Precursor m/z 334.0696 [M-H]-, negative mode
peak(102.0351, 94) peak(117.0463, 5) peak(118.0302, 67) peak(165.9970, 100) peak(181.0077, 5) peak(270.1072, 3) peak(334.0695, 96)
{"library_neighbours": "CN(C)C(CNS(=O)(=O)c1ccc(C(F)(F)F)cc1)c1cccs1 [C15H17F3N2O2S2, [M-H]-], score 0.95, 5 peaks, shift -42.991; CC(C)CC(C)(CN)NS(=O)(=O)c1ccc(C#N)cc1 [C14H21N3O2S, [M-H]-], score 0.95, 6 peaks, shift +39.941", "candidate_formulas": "C15H17N3O2S2 (+2.0 ppm), C13H19FNO4PS (+3.7 ppm), C19H13NO5 (-7.4 ppm), C11H15ClFN5O4 (-8.3 ppm); 86 CHNOPSFCl formulas within 10 ppm", "formula": "C15H17N3O2S2", "rdbe": "9", "smiles": "CN(C)C(CNS(=O)(=O)c1ccc(C#N)cc1)c1cccs1", "instrument": "Bruker timsTOF Pro 2", "collision_energy": "stepped 20/40/60 eV", "ccs": "178.1"}
